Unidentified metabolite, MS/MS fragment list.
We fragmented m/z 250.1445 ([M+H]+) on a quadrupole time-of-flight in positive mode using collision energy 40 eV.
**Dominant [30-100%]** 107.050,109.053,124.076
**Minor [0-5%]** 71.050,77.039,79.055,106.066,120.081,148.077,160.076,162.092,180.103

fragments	124.076 C7H10NO+; 107.050 C7H7O+; 79.055 C6H7+; 77.039 C6H5+; 71.050 C4H7O+
diagnostic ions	77.039 = phenyl
formula	C14H19NO3
rdbe	6
groups	amide, benzene ring
smiles	CCC(=O)Nc1ccc(C)c(OC2CCOC2)c1
